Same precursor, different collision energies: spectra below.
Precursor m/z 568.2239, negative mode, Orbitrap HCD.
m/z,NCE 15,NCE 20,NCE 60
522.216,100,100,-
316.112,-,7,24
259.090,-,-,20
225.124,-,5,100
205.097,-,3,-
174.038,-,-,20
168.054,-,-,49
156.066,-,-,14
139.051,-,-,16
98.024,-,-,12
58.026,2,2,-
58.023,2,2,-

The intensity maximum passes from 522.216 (C27H32N5O4S-) at low energy to 225.124 (C11H17N2O3-) at high energy.
Adduct	[M+HCOO]-
Fragments	522.216 C27H32N5O4S-; 316.112 C16H18N3O2S-; 259.090 C14H15N2OS-; 225.124 C11H17N2O3-; 174.038 C10H8NS-; 156.066 C7H10NO3-; 139.051 C6H7N2O2-; 98.024 C4H4NO2-
Formula	C27H33N5O4S
Smiles	Cc1ncsc1-c1ccc(CNC(=O)C2CC(O)CN2C(=O)C(NC(=O)C2(C#N)CC2)C(C)(C)C)cc1
